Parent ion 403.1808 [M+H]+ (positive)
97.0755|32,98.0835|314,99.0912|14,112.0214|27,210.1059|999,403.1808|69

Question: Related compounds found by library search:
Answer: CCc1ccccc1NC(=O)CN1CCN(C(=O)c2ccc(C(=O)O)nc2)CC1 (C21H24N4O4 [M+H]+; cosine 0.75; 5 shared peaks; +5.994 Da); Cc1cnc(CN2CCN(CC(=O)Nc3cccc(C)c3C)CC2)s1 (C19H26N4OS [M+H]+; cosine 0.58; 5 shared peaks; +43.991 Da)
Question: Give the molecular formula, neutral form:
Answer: C20H26N4O3S
Question: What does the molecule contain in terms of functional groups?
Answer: ester; amide; tertiary amine; benzene ring; piperazine; thiazole
Question: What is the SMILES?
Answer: CCOC(=O)c1ccccc1NC(=O)CN1CCN(Cc2csc(C)n2)CC1
Question: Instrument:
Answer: Orbitrap ID-X
Question: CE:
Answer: 30% (normalized)
